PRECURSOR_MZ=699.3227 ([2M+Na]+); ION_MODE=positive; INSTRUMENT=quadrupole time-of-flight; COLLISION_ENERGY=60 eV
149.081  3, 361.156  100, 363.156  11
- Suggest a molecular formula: C17H26N2O3S
